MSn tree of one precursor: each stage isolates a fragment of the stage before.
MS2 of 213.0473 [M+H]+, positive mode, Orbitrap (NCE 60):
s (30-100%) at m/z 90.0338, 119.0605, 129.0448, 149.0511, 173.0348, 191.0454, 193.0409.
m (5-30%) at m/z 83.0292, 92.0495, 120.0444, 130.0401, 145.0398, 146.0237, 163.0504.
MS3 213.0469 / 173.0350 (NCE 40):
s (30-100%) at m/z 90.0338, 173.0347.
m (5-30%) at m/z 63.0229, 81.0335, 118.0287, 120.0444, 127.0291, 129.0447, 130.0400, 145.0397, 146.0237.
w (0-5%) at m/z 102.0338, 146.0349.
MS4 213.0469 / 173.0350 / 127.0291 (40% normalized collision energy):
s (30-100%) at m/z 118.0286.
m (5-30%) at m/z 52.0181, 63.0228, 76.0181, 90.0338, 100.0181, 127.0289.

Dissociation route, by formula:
C9H7F2N2O2+, minus F2H2 gives C9H5N2O2+, minus CH2O2 gives C8H3N2+
Formula: C9H6F2N2O2
Smiles: O=C(O)c1ccc2nc(C(F)F)[nH]c2c1
Name: 2-(difluoromethyl)-1H-1,3-benzodiazole-5-carboxylic acid
